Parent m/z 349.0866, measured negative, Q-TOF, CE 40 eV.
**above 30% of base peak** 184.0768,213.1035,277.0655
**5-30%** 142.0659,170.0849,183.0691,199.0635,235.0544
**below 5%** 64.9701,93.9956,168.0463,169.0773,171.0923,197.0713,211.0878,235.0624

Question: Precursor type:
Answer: [M-H]-
Question: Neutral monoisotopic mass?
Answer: 350.0936
Question: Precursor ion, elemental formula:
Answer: C16H17N2O5S-
Question: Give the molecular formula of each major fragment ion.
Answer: 277.0655 C13H13N2O3S-, 235.0544 C11H11N2O2S-, 184.0768 C12H10NO-, 142.0659 C10H8N-
Question: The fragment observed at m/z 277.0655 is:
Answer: C13H13N2O3S-
Question: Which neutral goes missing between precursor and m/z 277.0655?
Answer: C3H4O2
Question: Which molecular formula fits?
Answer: C16H18N2O5S
Question: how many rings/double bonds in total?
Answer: 9
Question: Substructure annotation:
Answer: carboxylic acid, amide, sulfonamide, benzene ring
Question: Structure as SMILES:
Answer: CC(=O)Nc1ccc(S(=O)(=O)N(C)CCC(=O)O)c2ccccc12
Question: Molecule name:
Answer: 3-(N-methyl-4-acetamidonaphthalene-1-sulfonamido)propanoic acid
